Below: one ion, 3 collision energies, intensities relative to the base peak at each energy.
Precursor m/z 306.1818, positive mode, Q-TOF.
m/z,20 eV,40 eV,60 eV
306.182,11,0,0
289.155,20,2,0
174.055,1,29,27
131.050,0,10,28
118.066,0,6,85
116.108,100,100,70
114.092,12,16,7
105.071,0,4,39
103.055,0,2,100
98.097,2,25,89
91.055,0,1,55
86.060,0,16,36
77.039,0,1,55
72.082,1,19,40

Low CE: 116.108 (C6H14NO+) most intense. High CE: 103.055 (C8H7+) most intense.
adduct: [M+H]+
fragments: 289.155 C16H21N2O3+; 174.055 C10H8NO2+; 131.050 C9H7O+; 118.066 C8H8N+; 116.108 C6H14NO+; 114.092 C6H12NO+; 105.071 C8H9+; 103.055 C8H7+
formula: C16H23N3O3
smiles: CC1CN(C(=O)NCCc2cccc(C(N)=O)c2)CCCO1
